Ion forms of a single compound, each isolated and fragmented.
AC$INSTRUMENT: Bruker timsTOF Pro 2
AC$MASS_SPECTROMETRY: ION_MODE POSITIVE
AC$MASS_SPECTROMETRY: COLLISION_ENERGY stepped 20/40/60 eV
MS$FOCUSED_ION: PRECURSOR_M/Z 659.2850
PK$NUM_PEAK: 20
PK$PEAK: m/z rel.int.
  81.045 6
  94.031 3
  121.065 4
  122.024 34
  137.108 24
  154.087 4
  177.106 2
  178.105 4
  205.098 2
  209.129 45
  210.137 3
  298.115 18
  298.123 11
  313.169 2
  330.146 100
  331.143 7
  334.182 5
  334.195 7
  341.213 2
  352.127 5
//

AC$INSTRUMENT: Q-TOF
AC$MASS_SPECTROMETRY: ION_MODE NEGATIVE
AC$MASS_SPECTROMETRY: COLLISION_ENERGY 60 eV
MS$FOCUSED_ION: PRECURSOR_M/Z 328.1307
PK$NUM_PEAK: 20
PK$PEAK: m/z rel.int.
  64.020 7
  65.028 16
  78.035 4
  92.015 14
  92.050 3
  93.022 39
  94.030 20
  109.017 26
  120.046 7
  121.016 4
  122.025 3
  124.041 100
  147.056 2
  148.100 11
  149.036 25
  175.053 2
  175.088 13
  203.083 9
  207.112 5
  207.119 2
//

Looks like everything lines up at 329.1389 from 659.2850 as [2M+H]+; 329.1380 from 328.1307 as [M-H]- neutral.
formula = C17H19N3O4
fragments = from the [M-H]- precursor, 149.036 C7H5N2O2-, 124.041 C6H6NO2-, 109.017 C5H3NO2-, 94.030 C5H4NO-, 93.022 C5H3NO-
smiles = COC(=O)c1cccn1C1CCN(C(=O)c2ccc(O)nc2)CC1
